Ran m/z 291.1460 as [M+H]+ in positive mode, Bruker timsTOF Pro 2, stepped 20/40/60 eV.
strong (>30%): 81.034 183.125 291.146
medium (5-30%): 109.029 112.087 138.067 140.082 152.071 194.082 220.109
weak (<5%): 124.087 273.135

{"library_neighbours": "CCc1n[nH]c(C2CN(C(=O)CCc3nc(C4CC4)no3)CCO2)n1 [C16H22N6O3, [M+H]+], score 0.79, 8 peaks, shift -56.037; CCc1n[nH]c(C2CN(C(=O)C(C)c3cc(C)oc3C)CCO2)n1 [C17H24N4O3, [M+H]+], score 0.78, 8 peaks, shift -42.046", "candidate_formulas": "C14H18N4O3 (+2.9 ppm), C11H22ClF3N2O (+5.0 ppm), C12H15FN8 (-5.7 ppm); 19 CHNOPSFCl formulas within 10 ppm", "formula": "C14H18N4O3", "smiles": "CCc1n[nH]c(C2CN(C(=O)Cc3ccoc3)CCO2)n1"}
